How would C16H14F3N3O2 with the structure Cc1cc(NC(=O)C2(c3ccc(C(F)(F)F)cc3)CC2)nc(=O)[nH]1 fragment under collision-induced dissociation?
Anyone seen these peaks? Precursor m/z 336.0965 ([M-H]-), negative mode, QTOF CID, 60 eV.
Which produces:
  m/z (Th) I(rel) [%] annotation
   145.046        100    C10H6F-
   125.039         94     C10H5-
    81.045         49    C4H5N2-
   165.052         37   C10H7F2-
   185.021         29
   183.043         22   C10H6F3-
   145.009         19
   124.052         14   C5H6N3O-
   165.014          9
   253.059          8
   137.021          5    C8H3F2-
   225.064          3
   186.063          3
   208.036          3  C11H5F3N-
   186.028          2
   228.065          2 C11H9F3NO-
   151.037          2    C9H5F2-
Collision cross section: 179.4
